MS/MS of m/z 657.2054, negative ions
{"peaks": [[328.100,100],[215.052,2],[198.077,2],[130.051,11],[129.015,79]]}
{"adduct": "[2M-H]-", "neutral_mass": "329.1075", "formula": "C15H17F2NO5", "fragments": "328.100 C15H16F2NO5-; 130.051 C5H8NO3-", "smiles": "O=C(O)C1COCCN1C(=O)CCCOc1ccc(F)cc1F", "instrument": "Bruker timsTOF Pro 2", "collision_energy": "40 eV", "ccs": "239.3"}
